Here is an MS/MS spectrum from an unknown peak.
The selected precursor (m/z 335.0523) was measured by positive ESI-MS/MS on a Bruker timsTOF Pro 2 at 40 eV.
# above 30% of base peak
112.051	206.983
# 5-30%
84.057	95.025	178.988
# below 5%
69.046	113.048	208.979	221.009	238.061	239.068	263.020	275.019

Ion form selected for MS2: [M+H]+
The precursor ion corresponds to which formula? C12H11ClF3N4O2+
List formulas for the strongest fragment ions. 206.983 C8H3ClF3O+; 178.988 C7H3ClF3+; 84.057 C3H6N3+
m/z 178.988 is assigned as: C7H3ClF3+
Which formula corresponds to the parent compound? C12H10ClF3N4O2
Rings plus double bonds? 8
Substructure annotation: amide, aniline nitrogen, benzene ring, trifluoromethyl, aryl chloride
What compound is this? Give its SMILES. FC(F)(F)c1cc(Cl)cc(C(=O)NCCc2nnc(N)o2)c1
